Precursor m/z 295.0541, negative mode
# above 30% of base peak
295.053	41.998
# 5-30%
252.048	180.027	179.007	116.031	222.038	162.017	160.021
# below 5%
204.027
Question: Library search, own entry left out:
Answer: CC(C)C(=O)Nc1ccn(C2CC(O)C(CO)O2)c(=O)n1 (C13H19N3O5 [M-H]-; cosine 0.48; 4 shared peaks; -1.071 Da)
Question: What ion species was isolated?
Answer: [M-H]-
Question: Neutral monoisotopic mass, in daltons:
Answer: 296.0620
Question: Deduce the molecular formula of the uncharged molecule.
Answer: C10H11F3N2O5
Question: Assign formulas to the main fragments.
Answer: 252.048 C9H9F3NO4-, 222.038 C8H7F3NO3-, 204.027 C8H5F3NO2-, 179.007 C5H2F3N2O2-, 41.998 CNO-
Question: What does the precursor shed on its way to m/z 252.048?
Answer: CHNO
Question: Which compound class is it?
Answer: Pyrimidine 2-deoxyribonucleosides
Question: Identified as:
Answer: Trifluridine
Question: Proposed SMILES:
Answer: O=c1[nH]c(=O)n(C2CC(O)C(CO)O2)cc1C(F)(F)F
Question: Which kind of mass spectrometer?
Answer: Orbitrap ID-X
Question: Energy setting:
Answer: NCE 20%
